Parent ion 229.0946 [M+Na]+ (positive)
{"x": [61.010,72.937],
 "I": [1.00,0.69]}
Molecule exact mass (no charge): 206.1055
Best-fit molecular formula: C11H14N2O2
Calculated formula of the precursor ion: C11H14N2NaO2+
Instrument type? Orbitrap ID-X
CE: 60% (normalized)
